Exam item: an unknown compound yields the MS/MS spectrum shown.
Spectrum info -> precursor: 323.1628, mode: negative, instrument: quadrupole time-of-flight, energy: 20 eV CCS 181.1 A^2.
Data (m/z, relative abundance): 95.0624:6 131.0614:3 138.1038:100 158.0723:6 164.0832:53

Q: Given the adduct [M-H]-, what is the neutral mass? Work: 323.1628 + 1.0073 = 324.1701 Da.
Of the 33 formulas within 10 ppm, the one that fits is C17H20N6O (+0.7 ppm, RDBE 11).
Annotated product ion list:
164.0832 C8H10N3O-, loss of C9H9N3
158.0723 C9H8N3-, loss of C8H11N3O
138.1038 C7H12N3-, loss of C10H7N3O
95.0624 C5H7N2-, loss of C12H12N4O
The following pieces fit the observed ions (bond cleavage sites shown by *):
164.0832 *C(=O)NC(C)Cc1cc(C)[nH]n1
158.0723 *Nc1cnn(-c2ccccc2)c1
138.1038 *NC(C)Cc1cc(C)[nH]n1
95.0624 *Cc1cc(C)[nH]n1
With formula C17H20N6O, the structure that explains the spectrum is Cc1cc(CC(C)NC(=O)Nc2cnn(-c3ccccc3)c2)n[nH]1.
